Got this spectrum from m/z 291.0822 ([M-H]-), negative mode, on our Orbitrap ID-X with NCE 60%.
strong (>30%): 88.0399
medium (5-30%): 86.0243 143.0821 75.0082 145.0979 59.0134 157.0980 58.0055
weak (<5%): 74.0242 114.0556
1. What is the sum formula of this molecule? C10H16N2O8
2. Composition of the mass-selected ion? C10H15N2O8-
3. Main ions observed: 157.0980 C7H13N2O2-, 145.0979 C6H13N2O2-, 143.0821 C6H11N2O2-, 88.0399 C3H6NO2-, 86.0243 C3H4NO2-, 74.0242 C2H4NO2-, 59.0134 C2H3O2-, 58.0055 C2H2O2-
4. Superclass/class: Carboxylic acids and derivatives / Tetracarboxylic acids and derivatives
5. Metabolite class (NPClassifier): Amino acids and Peptides > Small peptides
6. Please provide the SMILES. O=C(O)CN(CCN(CC(=O)O)CC(=O)O)CC(=O)O
7. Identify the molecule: EDTA
8. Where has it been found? Perilla frutescens, Microcystis aeruginosa
